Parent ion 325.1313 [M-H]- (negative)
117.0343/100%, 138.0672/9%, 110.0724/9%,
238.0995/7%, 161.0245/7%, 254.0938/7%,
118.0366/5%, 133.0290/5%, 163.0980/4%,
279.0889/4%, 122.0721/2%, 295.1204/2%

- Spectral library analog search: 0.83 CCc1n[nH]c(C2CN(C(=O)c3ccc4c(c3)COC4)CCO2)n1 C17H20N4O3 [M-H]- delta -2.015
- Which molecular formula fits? C17H18N4O3
- Identify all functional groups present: amide, benzene ring, morpholine, furan
- Give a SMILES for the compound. CCc1n[nH]c(C2CN(C(=O)c3coc4ccccc34)CCO2)n1
- Instrument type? Bruker timsTOF Pro 2
- Collision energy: 40 eV
- Collision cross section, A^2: 179.3
